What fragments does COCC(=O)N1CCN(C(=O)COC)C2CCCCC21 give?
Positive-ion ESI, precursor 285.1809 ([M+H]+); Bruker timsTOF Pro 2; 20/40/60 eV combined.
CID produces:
MZ           I(rel)       annotation
--------------------------------------
79.0548      0.058        C6H7+
81.0703      0.092        C6H9+
90.0557      0.029        C3H8NO2+
110.0969     0.219        C7H12N+
115.0869     0.096        C5H11N2O+
116.0709     1.000        C5H10NO2+
124.1125     0.076        C8H14N+
130.0864     0.036        C6H12NO2+
142.1230     0.033        C8H16NO+
159.1132     0.025        C7H15N2O2+
165.1393     0.033        C10H17N2+
170.1178     0.201        C9H16NO2+
187.1078     0.056        C8H15N2O3+
195.1495     0.248        C11H19N2O+
196.1338     0.066        C11H18NO2+
205.1186     0.132        C8H17N2O4+
213.1596     0.059        C11H21N2O2+
225.1600     0.506        C12H21N2O2+
267.1709     0.027        C14H23N2O3+
285.1810     0.488        C14H25N2O4+
CCS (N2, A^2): 161.3
